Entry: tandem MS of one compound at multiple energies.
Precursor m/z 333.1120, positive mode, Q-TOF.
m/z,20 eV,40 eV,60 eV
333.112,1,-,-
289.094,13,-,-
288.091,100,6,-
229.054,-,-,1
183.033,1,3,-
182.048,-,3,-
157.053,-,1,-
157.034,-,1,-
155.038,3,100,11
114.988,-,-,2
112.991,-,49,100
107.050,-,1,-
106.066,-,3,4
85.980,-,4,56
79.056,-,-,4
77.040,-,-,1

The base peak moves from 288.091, C15H15ClN3O+, at the lowest energy to 112.991, C4H2ClN2+, at the highest.
1. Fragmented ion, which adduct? [M+H]+
2. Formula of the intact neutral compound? C16H17ClN4O2
3. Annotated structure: CC(C)c1ncc(Cl)c(C(=O)NC(C(N)=O)c2ccccc2)n1
4. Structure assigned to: 2-{[5-chloro-2-(propan-2-yl)pyrimidin-4-yl]formamido}-2-phenylacetamide
